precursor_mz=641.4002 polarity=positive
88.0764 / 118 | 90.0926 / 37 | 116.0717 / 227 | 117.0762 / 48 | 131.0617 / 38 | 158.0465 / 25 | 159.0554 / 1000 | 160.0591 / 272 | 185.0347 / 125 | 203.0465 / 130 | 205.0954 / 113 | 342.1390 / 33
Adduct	[2M+Na]+
Formula	C16H27N3O3
Fragments	205.0954 C9H14N2NaO2+; 88.0764 C4H10NO+
Rdbe	5
Smiles	CCC1(C)CN(C(=O)NCC(C)c2c(C)noc2C)CCO1
Instrument	Bruker timsTOF Pro 2
Collision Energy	60 eV
Ccs	237.6
